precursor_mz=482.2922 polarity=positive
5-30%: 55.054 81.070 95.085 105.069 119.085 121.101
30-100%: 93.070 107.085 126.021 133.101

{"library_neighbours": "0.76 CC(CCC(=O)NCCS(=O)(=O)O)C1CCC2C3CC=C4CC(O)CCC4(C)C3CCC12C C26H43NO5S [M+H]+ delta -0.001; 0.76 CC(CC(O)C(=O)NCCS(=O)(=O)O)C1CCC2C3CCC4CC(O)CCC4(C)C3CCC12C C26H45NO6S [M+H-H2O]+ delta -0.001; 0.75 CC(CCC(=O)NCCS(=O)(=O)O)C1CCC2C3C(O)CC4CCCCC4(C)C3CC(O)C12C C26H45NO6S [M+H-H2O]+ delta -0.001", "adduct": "[M+H-H2O]+", "neutral_mass": "499.2968", "formula": "C26H45NO6S", "np_class": "Terpenoids; Steroids; Cholane steroids", "groups": "amide; alcohol; sulfonic acid; steroid-type tetracycle", "smiles": "CC(CCC(=O)NCCS(=O)(=O)O)C1CCC2C3C(O)CC4CC(O)CCC4(C)C3CCC12C", "main_family": "Hominidae", "instrument": "Orbitrap ID-X", "collision_energy": "60% (normalized)"}
